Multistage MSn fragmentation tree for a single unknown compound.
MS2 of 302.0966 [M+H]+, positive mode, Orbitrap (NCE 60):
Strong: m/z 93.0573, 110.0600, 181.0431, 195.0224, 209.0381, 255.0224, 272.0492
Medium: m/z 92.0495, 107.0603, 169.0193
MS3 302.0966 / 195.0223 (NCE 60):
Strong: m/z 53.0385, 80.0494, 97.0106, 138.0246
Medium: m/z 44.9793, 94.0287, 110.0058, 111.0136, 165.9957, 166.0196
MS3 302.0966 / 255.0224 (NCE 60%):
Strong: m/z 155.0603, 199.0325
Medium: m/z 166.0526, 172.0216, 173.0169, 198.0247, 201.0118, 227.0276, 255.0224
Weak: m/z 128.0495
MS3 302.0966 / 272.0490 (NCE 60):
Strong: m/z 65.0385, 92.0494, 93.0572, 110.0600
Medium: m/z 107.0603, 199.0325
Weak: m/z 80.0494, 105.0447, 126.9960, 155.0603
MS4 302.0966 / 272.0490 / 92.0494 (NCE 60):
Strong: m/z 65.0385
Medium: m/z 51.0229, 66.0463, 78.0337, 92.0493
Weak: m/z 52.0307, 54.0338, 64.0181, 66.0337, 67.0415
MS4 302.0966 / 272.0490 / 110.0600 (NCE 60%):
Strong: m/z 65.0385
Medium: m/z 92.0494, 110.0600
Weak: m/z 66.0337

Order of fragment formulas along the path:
C15H16N3O2S+, minus C7H9N gives C8H7N2O2S+
C15H16N3O2S+, minus C2H9N gives C13H7N2O2S+
C15H16N3O2S+, minus C2H6 gives C13H10N3O2S+, minus C7H4N2O2S gives C6H6N+
- Deduce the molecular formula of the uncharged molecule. C15H15N3O2S
- Proposed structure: COc1ccc(OC)c2sc(NCc3ccccn3)nc12
